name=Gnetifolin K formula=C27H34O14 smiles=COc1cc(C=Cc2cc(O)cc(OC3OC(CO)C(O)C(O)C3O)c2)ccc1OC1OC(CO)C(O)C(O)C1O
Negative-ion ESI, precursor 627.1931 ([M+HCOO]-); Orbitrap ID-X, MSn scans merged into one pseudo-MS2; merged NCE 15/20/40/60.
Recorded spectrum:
Tall | 241.0505	257.0818
Medium | 171.0450	185.0606	197.0606	199.0399	213.0556	224.0477	242.0584	419.1346
Short | 41.0031	172.0530
